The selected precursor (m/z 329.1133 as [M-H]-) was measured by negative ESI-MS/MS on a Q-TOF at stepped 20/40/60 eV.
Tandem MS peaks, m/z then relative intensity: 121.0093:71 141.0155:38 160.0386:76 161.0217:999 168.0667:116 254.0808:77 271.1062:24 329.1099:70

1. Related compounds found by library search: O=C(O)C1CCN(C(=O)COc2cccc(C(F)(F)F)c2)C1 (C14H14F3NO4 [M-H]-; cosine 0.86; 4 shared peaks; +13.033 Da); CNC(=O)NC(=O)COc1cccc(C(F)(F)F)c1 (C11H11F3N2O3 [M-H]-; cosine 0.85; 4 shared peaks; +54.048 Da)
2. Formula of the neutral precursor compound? C15H17F3N2O3
3. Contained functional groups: amide; benzene ring; trifluoromethyl
4. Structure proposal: NC(=O)C1CCCC1NC(=O)COc1cccc(C(F)(F)F)c1
5. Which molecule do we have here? 2-{2-[3-(trifluoromethyl)phenoxy]acetamido}cyclopentane-1-carboxamide
